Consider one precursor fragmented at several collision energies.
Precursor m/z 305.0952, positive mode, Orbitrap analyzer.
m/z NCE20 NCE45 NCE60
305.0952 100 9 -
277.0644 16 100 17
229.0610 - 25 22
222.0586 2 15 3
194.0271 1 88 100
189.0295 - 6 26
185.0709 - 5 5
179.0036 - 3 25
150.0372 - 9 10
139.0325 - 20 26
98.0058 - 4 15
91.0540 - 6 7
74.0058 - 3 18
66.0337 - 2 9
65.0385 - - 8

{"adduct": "[M+H]+", "fragments": "277.0644 C13H13N2O3S+, 229.0610 C12H9N2O3+, 139.0325 C6H7N2S+", "formula": "C15H16N2O3S", "smiles": "CCOC(=O)c1ccc(Oc2cc(C)nc(SC)n2)cc1"}
